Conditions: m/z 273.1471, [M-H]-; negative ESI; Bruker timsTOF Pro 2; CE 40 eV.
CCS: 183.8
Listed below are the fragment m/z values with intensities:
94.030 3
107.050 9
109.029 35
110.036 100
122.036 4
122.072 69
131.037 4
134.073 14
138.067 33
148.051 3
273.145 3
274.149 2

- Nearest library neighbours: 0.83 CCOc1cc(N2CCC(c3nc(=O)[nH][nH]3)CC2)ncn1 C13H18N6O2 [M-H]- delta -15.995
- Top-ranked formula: C13H18N6O
- Proposed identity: 4-ethoxy-6-[4-(4H-1,2,4-triazol-3-yl)piperidin-1-yl]pyrimidine
- Resolved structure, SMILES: CCOc1cc(N2CCC(c3nnc[nH]3)CC2)ncn1
